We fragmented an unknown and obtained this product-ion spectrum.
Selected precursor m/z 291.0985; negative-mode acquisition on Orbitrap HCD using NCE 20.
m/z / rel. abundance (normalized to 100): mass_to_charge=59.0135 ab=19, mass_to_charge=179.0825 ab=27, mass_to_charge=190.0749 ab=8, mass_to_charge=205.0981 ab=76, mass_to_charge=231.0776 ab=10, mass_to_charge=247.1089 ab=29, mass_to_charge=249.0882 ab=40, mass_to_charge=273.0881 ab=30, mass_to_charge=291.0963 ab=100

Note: [M-H]- assumed; M = 291.0985 + 1.0073 = 292.1058 Da.
Got 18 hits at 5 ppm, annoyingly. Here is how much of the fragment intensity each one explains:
C12H18F2N2O2S +0.2 ppm, 100%
C14H16N2O5 -0.5 ppm, 100%
C13H22FO2PS -1.5 ppm, 53%
C11H20ClF3O3 +1.6 ppm, 53%
C8H17N6O4P +3.0 ppm, 75%
Equal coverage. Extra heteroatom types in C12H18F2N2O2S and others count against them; C14H16N2O5 stands (-0.5 ppm, RDBE 8).
Major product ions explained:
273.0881 C14H13N2O4-, loss of water (H2O)
249.0882 C12H13N2O4-, loss of ketene (C2H2O)
247.1089 C13H15N2O3-, loss of carbon dioxide (CO2)
231.0776 C12H11N2O3-, loss of C2H4O2
205.0981 C11H13N2O2-, loss of C3H2O3
179.0825 C9H11N2O2-, loss of C5H4O3
59.0135 C2H3O2-, loss of C12H12N2O3; acetate or sugar cross-ring ion
Possible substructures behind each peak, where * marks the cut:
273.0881 *C(=O)C1CC1C(=O)Nc1cc(OC)ccc1NC(C)=O
249.0882 *Nc1ccc(OC)cc1NC(=O)C1CC1C(=O)O
247.1089 *C1CC1C(=O)Nc1cc(OC)ccc1NC(C)=O
205.0981 *Nc1ccc(OC)cc1NC(=O)C1CC1*
Result: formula C14H16N2O5, SMILES COc1ccc(NC(C)=O)c(NC(=O)C2CC2C(=O)O)c1
